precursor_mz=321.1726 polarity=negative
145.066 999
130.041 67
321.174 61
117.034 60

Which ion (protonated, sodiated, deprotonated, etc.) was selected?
[M-H]-
State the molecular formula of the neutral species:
C19H22N4O
Contained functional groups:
phenol, benzene ring, pyrrolidine, pyrimidine
Predicted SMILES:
Oc1ccc(C2=CCN(c3cc(N4CCCC4)ncn3)CC2)cc1
MS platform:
Bruker timsTOF Pro 2
Which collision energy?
stepped 20/40/60 eV
CCS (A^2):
196.2
